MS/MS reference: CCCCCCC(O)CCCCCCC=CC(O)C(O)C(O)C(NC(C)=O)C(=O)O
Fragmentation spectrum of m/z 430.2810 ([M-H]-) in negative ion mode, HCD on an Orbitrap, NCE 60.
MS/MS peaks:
41.998   2% <CNO->
58.029   8% <C2H4NO->
59.013   3% <C2H3O2->
70.029   4% <C3H4NO->
71.013   4% <C3H3O2->
72.045   6% <C3H6NO->
74.024   100% <C2H4NO2->
98.024   14% <C4H4NO2->
99.008   2% <C4H3O3->
116.035   28% <C4H6NO3->
